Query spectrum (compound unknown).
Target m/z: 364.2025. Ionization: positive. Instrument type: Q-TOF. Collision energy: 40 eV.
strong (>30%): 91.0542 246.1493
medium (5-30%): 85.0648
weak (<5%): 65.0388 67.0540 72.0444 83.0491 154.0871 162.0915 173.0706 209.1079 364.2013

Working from [M+H]+: M = 364.2025 - 1.0073 = 363.1952 Da.
Formula: C22H25N3O2, +1.5 ppm, RDBE 12 (one of 43 candidates at 10 ppm).
Reading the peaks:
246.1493 C15H20NO2+, loss of C7H6N2
162.0915 C10H12NO+, loss of C12H14N2O
91.0542 C7H7+, loss of C15H19N3O2; benzyl/tropylium
85.0648 C5H9O+, loss of C17H17N3O
67.0540 C5H7+, loss of C17H19N3O2
Matched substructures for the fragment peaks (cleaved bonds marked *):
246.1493 *CCC(=O)N(Cc1ccccc1)CC1CCCO1
91.0542 *Cc1ccccc1
85.0648 *CC1CCCO1
The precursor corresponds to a C22H25N3O2 species with structure O=C(CCn1cnc2ccccc21)N(Cc1ccccc1)CC1CCCO1.
